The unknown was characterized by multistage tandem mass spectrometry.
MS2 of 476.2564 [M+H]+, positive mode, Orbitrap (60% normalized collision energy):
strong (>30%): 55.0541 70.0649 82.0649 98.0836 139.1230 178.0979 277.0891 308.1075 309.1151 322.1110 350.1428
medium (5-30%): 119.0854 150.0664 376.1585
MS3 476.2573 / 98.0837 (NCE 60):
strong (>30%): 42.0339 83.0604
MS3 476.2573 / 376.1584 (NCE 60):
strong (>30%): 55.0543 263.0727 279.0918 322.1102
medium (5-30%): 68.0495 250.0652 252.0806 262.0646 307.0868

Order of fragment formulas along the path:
C26H31FN7O+, minus C21H21FN5O gives C5H10N2+
C26H31FN7O+, minus C5H12N2 gives C21H19FN5O+
{"formula": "C26H30FN7O", "smiles": "N1(C2CCN(c3cnc4c(-c5ccnc6cc(F)c(OC)cc56)cnn4c3)CC2)CCN(C)CC1", "name": "ALK2-IN-4"}
